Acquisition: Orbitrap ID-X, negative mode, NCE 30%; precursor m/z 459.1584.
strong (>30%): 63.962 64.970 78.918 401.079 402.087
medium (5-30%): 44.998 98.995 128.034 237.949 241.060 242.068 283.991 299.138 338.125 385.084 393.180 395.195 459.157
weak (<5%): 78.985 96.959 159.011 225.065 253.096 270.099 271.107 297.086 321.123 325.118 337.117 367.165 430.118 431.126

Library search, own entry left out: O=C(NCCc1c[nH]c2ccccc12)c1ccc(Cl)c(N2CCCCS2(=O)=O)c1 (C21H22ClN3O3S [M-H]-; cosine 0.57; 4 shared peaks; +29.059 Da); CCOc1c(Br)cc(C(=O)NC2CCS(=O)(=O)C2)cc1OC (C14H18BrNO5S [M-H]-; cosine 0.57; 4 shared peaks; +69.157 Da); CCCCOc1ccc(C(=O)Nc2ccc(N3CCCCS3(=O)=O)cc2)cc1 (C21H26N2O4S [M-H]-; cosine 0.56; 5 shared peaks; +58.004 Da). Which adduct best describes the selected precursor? [M-H]-. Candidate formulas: C23H31ClF2O3S (+1.4 ppm), C18H35Cl2FN4S2 (-1.6 ppm), C23H28N2O6S (-2.5 ppm), C17H32ClF2N4O2PS (+3.6 ppm); 134 CHNOPSFCl formulas within 5 ppm. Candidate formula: C23H28N2O6S. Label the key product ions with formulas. 299.138 C17H19N2O3-; 64.970 HO2S-; 63.962 O2S-. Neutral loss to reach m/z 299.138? C6H8O3S. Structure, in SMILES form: c1ccccc1C(=O)Nc1cc(OCC)c(NC(=O)CC2CCS(=O)(=O)C2)cc1OCC.
